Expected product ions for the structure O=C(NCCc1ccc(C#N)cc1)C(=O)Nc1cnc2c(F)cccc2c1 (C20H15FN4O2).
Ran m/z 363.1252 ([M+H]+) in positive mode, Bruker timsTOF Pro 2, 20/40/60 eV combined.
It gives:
**30-100%** 363.126 [C20H16FN4O2+], 189.046 [C10H6FN2O+]
**5-30%** 169.040 [C10H5N2O+], 141.045 [C9H5N2+]
**0-5%** 114.034 [C8H4N+]
CCS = 179.2
